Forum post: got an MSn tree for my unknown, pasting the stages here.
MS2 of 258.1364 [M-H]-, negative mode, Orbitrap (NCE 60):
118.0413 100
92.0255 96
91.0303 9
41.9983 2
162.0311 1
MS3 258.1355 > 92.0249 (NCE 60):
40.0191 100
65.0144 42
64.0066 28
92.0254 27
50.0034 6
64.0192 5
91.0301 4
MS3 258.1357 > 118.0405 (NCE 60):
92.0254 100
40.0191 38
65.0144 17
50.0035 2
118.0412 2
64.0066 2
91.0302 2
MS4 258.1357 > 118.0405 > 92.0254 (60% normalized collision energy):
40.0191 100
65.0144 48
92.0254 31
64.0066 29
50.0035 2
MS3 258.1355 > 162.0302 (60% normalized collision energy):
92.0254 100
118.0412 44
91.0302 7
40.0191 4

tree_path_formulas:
C13H16N5O- -(C7H12N2O)-> C6H4N3- -(C2H2)-> C4H2N3-
- Top-ranked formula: C13H17N5O
- Best-matching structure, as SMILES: CC1NCCCC1NC(=O)c1cnc2nccn2c1
